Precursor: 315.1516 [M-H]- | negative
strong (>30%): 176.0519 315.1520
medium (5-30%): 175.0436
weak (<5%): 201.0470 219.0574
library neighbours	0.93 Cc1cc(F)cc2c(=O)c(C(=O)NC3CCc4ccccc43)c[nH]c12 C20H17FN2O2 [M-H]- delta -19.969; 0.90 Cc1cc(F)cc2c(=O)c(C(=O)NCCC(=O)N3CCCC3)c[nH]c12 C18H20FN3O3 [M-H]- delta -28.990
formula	C18H21FN2O2
groups	amide; benzene ring; pyridine; aryl fluoride
smiles	Cc1cc(F)cc2c(=O)c(C(=O)NC3CCCC3(C)C)c[nH]c12
instrument	Bruker timsTOF Pro 2
collision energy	40 eV
ccs	178.4
